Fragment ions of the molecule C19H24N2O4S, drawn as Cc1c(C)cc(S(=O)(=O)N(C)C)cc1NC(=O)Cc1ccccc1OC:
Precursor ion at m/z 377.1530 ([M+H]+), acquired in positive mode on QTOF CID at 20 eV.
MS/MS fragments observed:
strong (>30%): 377.154 240.139 229.102 121.065
medium (5-30%): 332.096 268.133 134.097
weak (<5%): 184.043
